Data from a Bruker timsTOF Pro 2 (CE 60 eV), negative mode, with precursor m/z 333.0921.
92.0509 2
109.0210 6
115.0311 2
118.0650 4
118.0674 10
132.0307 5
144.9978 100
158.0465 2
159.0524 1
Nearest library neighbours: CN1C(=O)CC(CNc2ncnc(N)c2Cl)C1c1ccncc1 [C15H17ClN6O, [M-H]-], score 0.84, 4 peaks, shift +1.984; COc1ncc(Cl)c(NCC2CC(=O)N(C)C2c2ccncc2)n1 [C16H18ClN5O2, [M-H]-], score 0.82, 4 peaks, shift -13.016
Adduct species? [M-H]-
Monoisotopic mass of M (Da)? 334.0997
Which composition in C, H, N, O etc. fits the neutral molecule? C16H16ClFN4O
Determine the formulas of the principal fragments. 144.9978 C5H3ClFN2-, 118.0650 C8H8N-, 109.0210 C5H2FN2-
Resolved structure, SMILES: CN1C(=O)CC(CNc2ncc(Cl)cc2F)C1c1ccncc1
